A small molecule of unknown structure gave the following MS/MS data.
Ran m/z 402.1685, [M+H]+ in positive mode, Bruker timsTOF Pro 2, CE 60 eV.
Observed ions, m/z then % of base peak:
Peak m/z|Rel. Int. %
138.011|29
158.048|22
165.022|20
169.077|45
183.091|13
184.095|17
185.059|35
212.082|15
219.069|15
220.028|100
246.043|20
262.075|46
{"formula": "C20H24ClN5O2", "groups": "lactam, urea, benzene ring, pyrazole, aryl chloride", "smiles": "CC(C)c1c(NC(=O)N2CC(=O)N(CC3CC3)C2)cnn1-c1ccccc1Cl", "name": "N-[1-(2-chlorophenyl)-5-(propan-2-yl)-1H-pyrazol-4-yl]-3-(cyclopropylmethyl)-4-oxoimidazolidine-1-carboxamide"}
